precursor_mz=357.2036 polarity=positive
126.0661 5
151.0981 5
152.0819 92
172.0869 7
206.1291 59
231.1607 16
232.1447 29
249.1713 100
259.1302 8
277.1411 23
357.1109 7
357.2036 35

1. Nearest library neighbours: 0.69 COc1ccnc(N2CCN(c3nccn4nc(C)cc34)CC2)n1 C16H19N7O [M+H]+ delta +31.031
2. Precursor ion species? [M+H]+
3. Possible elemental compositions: C18H24N6O2 (+0.7 ppm), C15H28ClF3N4 (+2.4 ppm), C17H28F4O3 (-3.2 ppm); 23 CHNOPSFCl formulas within 5 ppm
4. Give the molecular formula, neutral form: C18H24N6O2
5. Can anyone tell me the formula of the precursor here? C18H25N6O2+
6. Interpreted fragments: 277.1411 C12H17N6O2+; 259.1302 C12H15N6O+; 249.1713 C13H21N4O+; 232.1447 C13H18N3O+; 231.1607 C13H19N4+; 206.1291 C11H16N3O+; 172.0869 C10H10N3+; 152.0819 C7H10N3O+
7. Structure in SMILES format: Cc1cn[nH]c1C(=O)N1CCN(C(=O)c2[nH]ncc2C)C2CCCCC21
8. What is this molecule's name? (4aR,8aR)-1,4-bis(4-methyl-1H-pyrazole-3-carbonyl)-decahydroquinoxaline
9. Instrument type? Orbitrap ID-X
10. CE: NCE 20%
